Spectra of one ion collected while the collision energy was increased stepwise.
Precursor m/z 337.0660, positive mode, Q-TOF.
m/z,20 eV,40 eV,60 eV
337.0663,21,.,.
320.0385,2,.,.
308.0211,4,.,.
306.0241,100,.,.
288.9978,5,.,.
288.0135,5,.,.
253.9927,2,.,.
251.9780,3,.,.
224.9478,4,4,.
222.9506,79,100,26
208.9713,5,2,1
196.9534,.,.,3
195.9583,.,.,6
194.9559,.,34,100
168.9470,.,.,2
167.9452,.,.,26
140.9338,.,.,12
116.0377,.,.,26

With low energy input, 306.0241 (C13H13BrN3O+) is the prominent product ion; with high energy input, 194.9559 (C7H4BrN2+) is.
Question: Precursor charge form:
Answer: [M+H]+
Question: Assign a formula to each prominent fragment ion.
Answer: 306.0241 C13H13BrN3O+, 222.9506 C8H4BrN2O+, 194.9559 C7H4BrN2+, 116.0377 C7H4N2+
Question: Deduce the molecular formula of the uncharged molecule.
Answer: C14H17BrN4O
Question: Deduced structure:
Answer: CN(C(=O)c1cc(Br)cc2[nH]cnc12)C(CN)C1CC1
